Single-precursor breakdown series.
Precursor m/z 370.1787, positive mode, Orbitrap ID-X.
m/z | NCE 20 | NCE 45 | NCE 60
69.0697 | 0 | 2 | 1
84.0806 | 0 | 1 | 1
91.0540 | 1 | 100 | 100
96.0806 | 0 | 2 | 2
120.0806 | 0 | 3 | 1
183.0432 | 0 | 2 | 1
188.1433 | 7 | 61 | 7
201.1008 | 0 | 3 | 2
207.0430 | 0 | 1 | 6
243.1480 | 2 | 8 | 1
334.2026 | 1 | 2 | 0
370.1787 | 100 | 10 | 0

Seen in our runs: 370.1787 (C20H25ClN5+) tops the low-energy scan, 91.0540 (C7H7+) tops the high-energy scan.
Q: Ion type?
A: [M+H]+
Q: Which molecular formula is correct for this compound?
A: C20H24ClN5
Q: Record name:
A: N-((3S,4S)-1-benzyl-4-methylpiperidin-3-yl)-2-chloro-N-methyl-7H-pyrrolo[2,3-d]pyrimidin-4-amine
Q: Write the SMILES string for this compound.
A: C1CN(Cc2ccccc2)CC(N(C)c2nc(Cl)nc3[nH]ccc23)C1C
